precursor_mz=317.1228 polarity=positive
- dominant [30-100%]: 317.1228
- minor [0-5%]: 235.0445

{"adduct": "[M+H]+", "neutral_mass": "316.1158", "formula": "C16H17FN4S", "precursor_ion": "C16H18FN4S+", "smiles": "n12nc(C3CCCCC3)sc1nnc2Cc1ccc(F)cc1", "name": "6-cyclohexyl-3-(4-fluorobenzyl)[1,2,4]triazolo[3,4-b][1,3,4]thiadiazole", "instrument": "Orbitrap ID-X", "collision_energy": "NCE 20%"}
